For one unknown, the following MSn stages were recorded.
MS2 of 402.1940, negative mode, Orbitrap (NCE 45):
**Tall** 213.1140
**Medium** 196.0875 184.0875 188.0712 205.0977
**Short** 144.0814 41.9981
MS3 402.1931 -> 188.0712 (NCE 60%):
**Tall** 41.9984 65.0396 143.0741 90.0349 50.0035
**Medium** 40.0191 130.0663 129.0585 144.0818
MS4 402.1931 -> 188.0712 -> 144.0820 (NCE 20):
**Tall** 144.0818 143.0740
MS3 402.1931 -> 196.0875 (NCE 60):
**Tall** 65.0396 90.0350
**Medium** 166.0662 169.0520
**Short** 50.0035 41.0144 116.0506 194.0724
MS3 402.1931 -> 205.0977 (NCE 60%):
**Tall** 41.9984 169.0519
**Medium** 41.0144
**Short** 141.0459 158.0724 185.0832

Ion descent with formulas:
C23H24N5O2- -(C12H14N4)-> C11H10NO2- -(CO2)-> C10H10N-
C23H24N5O2- -(C11H14N2O2)-> C12H10N3-
C23H24N5O2- -(C12H11N3)-> C11H13N2O2-
Q: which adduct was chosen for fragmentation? [M-H]-. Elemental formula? C23H25N5O2. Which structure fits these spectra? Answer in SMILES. Cc1cc(C)cc(C(=O)NCC(=O)N2CCCC2c2nc(-c3ccccc3)n[nH]2)c1.
